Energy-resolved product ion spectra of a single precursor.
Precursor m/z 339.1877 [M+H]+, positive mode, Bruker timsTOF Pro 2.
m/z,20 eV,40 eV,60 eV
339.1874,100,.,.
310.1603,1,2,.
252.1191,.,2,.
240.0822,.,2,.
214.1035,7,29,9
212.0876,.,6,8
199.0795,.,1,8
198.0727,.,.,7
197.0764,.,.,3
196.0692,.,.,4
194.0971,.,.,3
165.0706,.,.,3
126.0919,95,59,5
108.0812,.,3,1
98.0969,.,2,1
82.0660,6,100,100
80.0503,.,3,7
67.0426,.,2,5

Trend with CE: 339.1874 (C21H24FN2O+) dominant early, 82.0660 (C5H8N+) dominant late.
{"formula": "C21H23FN2O", "smiles": "O=C(CCC1CCNC1)N1CCc2cc(-c3cccc(F)c3)ccc21"}
